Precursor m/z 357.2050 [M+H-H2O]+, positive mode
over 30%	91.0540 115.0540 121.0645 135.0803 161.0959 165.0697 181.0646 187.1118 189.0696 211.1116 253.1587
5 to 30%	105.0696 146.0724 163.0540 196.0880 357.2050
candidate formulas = C17H31ClN4O3 (-0.5 ppm), C10H31ClN10OS (-2.3 ppm), C22H30O5 (-2.8 ppm), C14H31FN2O8 (+4.9 ppm); 27 CHNOPSFCl formulas within 5 ppm
formula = C22H30O5
fragments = 211.1116 C15H15O+, 161.0959 C11H13O+, 135.0803 C9H11O+
smiles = O=C1C=CC2(C)C(=C1)C(C)CC1C2C(O)CC2(C)C1CCC2(O)C(=O)CO
name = methylprednisolone
instrument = Orbitrap ID-X, MSn scans merged into one pseudo-MS2
collision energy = stepped or merged NCE 20/30/40/60
